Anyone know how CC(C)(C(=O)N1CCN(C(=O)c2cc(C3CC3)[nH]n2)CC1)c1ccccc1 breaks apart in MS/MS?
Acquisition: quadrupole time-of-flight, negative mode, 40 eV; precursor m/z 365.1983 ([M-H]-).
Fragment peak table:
peakList:
- mz: 66.035
  intensity: 112
  annotation: "C4H4N-"
- mz: 107.061
  intensity: 499
  annotation: "C6H7N2-"
- mz: 133.077
  intensity: 55
  annotation: "C8H9N2-"
- mz: 176.083
  intensity: 1000
  annotation: "C9H10N3O-"
CCS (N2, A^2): 201.2
